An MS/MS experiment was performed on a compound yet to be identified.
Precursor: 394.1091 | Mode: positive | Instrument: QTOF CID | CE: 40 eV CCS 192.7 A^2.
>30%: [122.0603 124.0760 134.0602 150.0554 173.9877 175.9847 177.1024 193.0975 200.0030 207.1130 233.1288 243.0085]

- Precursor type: [M+H]+
- Proposed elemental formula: C19H21Cl2N3O2
- Suggested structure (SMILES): O=C(c1noc2c1CCCC2)N1CCCN(c2ccc(Cl)c(Cl)c2)CC1
